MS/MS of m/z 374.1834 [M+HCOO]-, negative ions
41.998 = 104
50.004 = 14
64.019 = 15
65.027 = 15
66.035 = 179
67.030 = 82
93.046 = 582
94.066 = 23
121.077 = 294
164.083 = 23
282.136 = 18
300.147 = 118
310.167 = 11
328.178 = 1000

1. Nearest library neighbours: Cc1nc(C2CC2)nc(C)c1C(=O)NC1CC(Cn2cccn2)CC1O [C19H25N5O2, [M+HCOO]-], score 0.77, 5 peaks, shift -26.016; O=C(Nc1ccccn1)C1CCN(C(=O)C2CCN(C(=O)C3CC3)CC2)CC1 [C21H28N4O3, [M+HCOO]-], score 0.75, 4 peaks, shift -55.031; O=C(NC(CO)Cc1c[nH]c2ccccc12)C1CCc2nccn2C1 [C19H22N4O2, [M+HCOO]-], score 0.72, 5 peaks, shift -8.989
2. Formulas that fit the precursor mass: C17H23N5O2 (+0.1 ppm), C13H28FNO7 (+0.7 ppm), C12H23F4N5O (+4.0 ppm), C15H28N3O3P (-5.0 ppm); 14 CHNOPSFCl formulas within 5 ppm
3. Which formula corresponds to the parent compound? C17H23N5O2
4. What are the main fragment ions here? 328.178 C17H22N5O2-, 300.147 C15H18N5O2-, 121.077 C7H9N2-, 93.046 C5H5N2-, 66.035 C4H4N-
5. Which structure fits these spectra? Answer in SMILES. C1CC(c2cn[nH]c2C(=O)NC2CC(Cn3cccn3)CC2O)C1
6. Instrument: Orbitrap ID-X, MSn scans merged into one pseudo-MS2
7. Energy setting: NCE 15/20/40/60 merged
